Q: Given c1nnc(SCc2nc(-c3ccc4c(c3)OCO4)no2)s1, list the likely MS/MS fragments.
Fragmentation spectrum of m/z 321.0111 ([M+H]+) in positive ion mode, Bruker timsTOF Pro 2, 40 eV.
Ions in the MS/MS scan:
idx	m/z	INTENSITY	Annotation
1	77.037	0.13	C6H5+
2	107.048	0.09
3	130.974	1.00	C3H3N2S2+
4	136.042	0.07
5	137.018	0.07
6	158.969	0.93
7	160.963	0.09
8	161.032	0.09
9	163.047	0.15
10	172.033	0.07
11	173.045	0.04
12	175.049	0.05
